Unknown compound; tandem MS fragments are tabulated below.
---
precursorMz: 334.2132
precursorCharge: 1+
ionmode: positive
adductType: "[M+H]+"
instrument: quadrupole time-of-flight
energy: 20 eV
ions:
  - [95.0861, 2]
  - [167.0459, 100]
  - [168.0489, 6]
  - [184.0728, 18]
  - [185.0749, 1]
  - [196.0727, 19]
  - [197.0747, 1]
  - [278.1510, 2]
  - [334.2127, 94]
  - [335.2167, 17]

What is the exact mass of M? 333.2052. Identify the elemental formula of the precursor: C18H28N3O3+. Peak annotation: 196.0727 C8H10N3O3+, 184.0728 C7H10N3O3+, 167.0459 C7H7N2O3+. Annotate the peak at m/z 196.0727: C8H10N3O3+. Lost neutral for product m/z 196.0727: C10H18. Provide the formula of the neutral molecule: C18H27N3O3. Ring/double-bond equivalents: 7. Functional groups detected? amide; methoxy; pyrimidine. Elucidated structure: C1CCCCC12CN(C(=O)c1c(OC)ncnc1OC)C2C(C)C.
